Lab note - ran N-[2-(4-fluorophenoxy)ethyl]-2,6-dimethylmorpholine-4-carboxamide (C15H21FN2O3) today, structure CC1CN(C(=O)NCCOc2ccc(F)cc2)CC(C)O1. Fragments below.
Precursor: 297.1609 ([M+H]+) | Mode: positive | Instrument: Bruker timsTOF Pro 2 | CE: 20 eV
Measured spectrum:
s (over 30%): [142.087 [C7H12NO2+], 116.107 [C6H14NO+]]
m (5 to 30%): [297.161 [C15H22FN2O3+], 185.129 [C9H17N2O2+], 84.044 [C4H6NO+], 98.097 [C6H12N+]]
CCS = 173.8
